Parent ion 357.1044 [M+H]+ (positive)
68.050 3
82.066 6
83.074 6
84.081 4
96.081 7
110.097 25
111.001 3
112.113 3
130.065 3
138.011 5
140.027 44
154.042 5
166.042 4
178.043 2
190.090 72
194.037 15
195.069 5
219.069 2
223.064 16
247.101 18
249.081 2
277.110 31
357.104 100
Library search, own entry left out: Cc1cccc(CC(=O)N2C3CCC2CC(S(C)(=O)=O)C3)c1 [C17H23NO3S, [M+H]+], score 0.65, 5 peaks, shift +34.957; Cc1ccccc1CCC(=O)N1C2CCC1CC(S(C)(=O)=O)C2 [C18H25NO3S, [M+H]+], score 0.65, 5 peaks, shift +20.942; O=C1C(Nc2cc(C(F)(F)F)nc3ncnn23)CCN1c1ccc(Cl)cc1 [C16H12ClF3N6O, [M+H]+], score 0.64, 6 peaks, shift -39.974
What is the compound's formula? C16H21ClN2O3S
Label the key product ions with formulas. 277.110 C15H18ClN2O+; 247.101 C14H16ClN2+; 190.090 C8H16NO2S+; 140.027 C7H7ClN+; 110.097 C7H12N+
Which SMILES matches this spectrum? Clc1cccc(N2CCC(N3CCCC(S(C)(=O)=O)C3)C2=O)c1
Exam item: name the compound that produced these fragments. 1-(3-chlorophenyl)-3-(3-methanesulfonylpiperidin-1-yl)pyrrolidin-2-one
MS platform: Bruker timsTOF Pro 2
Which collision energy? stepped 20/40/60 eV
Collision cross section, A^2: 184.6
